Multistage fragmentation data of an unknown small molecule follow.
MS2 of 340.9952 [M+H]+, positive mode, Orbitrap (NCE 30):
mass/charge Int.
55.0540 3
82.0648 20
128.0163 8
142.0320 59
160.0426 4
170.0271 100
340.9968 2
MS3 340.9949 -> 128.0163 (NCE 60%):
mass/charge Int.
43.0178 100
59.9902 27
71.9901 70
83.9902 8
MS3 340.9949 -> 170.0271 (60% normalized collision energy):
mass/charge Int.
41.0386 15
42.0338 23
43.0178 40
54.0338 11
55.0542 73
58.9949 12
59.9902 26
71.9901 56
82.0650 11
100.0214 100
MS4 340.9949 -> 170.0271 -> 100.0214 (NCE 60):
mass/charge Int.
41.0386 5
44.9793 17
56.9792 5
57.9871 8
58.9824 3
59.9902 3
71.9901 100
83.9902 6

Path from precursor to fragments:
C13H14BrN2O2S+ -(C8H8BrNO)-> C5H6NOS+
C13H14BrN2O2S+ -(C6H6BrN)-> C7H8NO2S+ -(C3H2O2)-> C4H6NS+
Which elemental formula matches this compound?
C13H13BrN2O2S
Canonical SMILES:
Cc1nc(SCC(=O)Nc2ccccc2Br)oc1C
